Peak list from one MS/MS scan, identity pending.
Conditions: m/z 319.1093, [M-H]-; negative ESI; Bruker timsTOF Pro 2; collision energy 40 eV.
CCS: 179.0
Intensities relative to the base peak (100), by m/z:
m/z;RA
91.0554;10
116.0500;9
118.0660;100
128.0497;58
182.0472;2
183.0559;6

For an [M-H]- ion, the uncharged species has mass 319.1093 + 1.0073 = 320.1166 Da.
Taking C19H16N2O3 from the 59 candidates at 10 ppm (+1.5 ppm error, RDBE 13).
Interpretation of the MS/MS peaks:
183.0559 C11H7N2O-, loss of C8H8O2
128.0497 C9H6N-, loss of C10H9NO3
118.0660 C8H8N-, loss of C11H7NO3
116.0500 C8H6N-, loss of C11H9NO3
91.0554 C7H7-, loss of C12H8N2O3
Parts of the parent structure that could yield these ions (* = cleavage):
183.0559 *C(*)NC(=O)c1cccc2cccnc12
128.0497 *c1cccc2cccnc12
118.0660 *NC(*)Cc1ccccc1
116.0500 *NC(*)Cc1ccccc1
Formula C19H16N2O3 - structure O=C(O)C(Cc1ccccc1)NC(=O)c1cccc2cccnc12.
